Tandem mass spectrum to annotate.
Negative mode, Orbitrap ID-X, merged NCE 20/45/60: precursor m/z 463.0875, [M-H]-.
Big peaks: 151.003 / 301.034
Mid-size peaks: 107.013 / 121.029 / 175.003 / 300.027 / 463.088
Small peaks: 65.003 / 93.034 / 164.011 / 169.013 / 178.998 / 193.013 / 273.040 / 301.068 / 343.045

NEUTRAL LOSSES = C6H10O5 (an anhydrohexose) to 301.034
FORMULA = C21H20O12
NP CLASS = Shikimates and Phenylpropanoids; Flavonoids; Flavonols
SMILES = O=c1c(O)c(-c2ccc(O)c(O)c2)oc2cc(OC3OC(CO)C(O)C(O)C3O)cc(O)c12
NAME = Quercimeritrin
